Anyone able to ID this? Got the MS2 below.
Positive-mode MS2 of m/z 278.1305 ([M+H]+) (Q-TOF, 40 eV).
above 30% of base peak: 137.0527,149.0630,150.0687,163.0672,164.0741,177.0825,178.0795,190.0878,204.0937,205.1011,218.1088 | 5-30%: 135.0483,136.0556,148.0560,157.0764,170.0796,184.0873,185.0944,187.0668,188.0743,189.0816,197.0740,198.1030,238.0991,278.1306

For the [M+H]+ case the neutral comes to 278.1305 - 1.0073 = 277.1232 Da.
With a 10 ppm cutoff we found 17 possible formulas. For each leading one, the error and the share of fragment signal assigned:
C15H20NO2P +0.2 ppm, 80%
C14H16FN3O2 +2.1 ppm, 92%
C7H13F2N9O +7.6 ppm, 89%
C9H19N5O3S +8.5 ppm, 88%
Going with C14H16FN3O2 here - most fragments fit it, +2.1 ppm off, RDBE 8.
Breaking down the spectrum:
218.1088 C12H13FN3+, loss of C2H4O2
204.0937 C11H11FN3+, loss of C3H6O2 (methyl acetate or propionic acid)
177.0825 C10H10FN2+, loss of C4H7NO2
148.0560 C9H7FN+, loss of C5H10N2O2
136.0556 C8H7FN+, loss of C6H10N2O2
Putative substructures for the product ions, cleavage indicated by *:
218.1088 *CNc1ccc(-n2nc(C)cc2C)c(F)c1
204.0937 *Nc1ccc(-n2nc(C)cc2C)c(F)c1
The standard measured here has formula C14H16FN3O2 and structure COC(=O)CNc1ccc(-n2nc(C)cc2C)c(F)c1.
